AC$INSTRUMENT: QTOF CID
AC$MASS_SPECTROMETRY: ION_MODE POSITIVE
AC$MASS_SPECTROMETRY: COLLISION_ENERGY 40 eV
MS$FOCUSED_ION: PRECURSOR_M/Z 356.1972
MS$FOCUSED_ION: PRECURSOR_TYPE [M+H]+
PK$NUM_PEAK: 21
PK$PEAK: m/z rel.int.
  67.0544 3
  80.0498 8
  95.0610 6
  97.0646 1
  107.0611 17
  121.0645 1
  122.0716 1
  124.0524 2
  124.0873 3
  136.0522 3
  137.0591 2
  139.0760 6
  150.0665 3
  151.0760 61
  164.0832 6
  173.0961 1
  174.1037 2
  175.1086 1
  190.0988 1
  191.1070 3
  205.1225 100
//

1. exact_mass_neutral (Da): 355.1896
2. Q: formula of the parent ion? C20H26N3O3+
3. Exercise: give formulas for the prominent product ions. 205.1225 C13H17O2+; 151.0760 C9H11O2+; 107.0611 C6H7N2+
4. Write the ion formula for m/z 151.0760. C9H11O2+
5. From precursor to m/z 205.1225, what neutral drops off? C7H9N3O
6. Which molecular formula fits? C20H25N3O3
7. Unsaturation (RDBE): 10
8. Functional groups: amide; methoxy; benzene ring; pyrazole
9. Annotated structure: COc1ccc(C2(C(=O)N3CCc4[nH]ncc4C3)CCCC2)cc1OC
